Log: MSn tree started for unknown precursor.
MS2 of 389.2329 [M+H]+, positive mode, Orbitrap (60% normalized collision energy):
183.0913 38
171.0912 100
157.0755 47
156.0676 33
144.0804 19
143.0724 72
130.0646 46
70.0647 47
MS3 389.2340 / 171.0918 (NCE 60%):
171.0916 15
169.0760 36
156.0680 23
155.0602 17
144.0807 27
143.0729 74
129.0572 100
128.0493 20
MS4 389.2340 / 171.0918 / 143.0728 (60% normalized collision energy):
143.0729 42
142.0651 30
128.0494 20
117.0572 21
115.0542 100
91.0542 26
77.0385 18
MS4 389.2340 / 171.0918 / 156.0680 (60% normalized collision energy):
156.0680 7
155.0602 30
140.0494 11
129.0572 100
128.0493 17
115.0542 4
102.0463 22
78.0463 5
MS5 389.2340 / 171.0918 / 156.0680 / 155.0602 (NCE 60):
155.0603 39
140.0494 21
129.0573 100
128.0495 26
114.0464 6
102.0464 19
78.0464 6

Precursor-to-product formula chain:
C24H29N4O+, minus C13H18N2O gives C11H11N2+, minus CH2N gives C10H9N+
C24H29N4O+, minus C13H18N2O gives C11H11N2+, minus CH3 gives C10H8N2+, minus H gives C10H7N2+
Empirical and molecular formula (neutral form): C24H28N4O. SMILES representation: Cc1cc(C)c(NC(=O)CN2CCN(c3ccnc4ccccc34)CC2)c(C)c1.
